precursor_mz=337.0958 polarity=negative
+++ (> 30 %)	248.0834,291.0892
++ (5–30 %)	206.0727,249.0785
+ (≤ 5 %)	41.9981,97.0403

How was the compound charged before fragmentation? [M+HCOO]-. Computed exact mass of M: 292.0972. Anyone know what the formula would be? C13H13FN4O3. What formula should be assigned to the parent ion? C14H14FN4O5-. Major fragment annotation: 291.0892 C13H12FN4O3-, 248.0834 C12H11FN3O2-. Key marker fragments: 41.9981 = cyanate. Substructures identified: amide; aniline nitrogen; benzene ring; aryl fluoride. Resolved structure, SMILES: Cc1cc(NC(=O)CNc2ccc(F)c(C(N)=O)c2)no1. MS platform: Orbitrap ID-X. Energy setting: NCE 15.
